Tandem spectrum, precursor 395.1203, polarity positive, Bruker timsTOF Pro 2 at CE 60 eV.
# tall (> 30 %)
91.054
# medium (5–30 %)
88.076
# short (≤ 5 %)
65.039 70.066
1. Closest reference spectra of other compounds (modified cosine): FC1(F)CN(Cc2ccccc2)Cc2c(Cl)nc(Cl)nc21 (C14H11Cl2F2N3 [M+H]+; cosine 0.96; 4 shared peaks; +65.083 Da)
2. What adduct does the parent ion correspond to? [M+H]+
3. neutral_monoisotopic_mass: 394.1118
4. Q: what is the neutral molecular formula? C19H23ClN2O3S
5. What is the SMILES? O=S(=O)(Cc1ccccc1)NCC(c1ccccc1Cl)N1CCOCC1
6. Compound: N-[2-(2-chlorophenyl)-2-(morpholin-4-yl)ethyl]-1-phenylmethanesulfonamide
